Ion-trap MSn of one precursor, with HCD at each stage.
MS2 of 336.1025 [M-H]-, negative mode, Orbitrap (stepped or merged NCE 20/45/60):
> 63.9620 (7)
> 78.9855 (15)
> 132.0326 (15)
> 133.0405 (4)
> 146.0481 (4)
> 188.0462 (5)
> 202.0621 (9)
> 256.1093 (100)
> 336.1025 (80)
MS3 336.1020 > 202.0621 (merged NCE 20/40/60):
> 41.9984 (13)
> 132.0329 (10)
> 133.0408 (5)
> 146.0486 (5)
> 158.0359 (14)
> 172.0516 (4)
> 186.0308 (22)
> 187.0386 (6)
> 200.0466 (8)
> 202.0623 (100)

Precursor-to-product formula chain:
C15H18N3O4S- -(C5H10O2S)-> C10H8N3O2-
Q: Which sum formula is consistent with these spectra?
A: C15H19N3O4S
Q: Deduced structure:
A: CS(=O)(=O)C1CCCN(C(=O)c2ccc3[nH]c(=O)[nH]c3c2)CC1
